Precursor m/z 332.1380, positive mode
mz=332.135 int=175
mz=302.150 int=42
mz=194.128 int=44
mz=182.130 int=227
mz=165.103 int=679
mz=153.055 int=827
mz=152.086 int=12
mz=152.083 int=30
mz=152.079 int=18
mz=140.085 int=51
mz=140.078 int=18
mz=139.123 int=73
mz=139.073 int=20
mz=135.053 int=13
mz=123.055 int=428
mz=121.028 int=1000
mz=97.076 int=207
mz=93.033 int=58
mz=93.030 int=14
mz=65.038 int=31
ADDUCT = [M+Na]+
FORMULA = C18H19N3O2
PRECURSOR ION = C18H19N3NaO2+
FRAGMENTS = 165.103 C9H13N2O+, 153.055 C9H8NNa+, 121.028 C7H5O2+
SMILES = N#Cc1cc(C(=O)N2CCC(c3ccccc3)C(CO)C2)c[nH]1
NAME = 4-[(3R,4R)-3-(hydroxymethyl)-4-phenylpiperidine-1-carbonyl]-1H-pyrrole-2-carbonitrile
INSTRUMENT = Bruker timsTOF Pro 2
COLLISION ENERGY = stepped 20/40/60 eV
CCS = 191.9
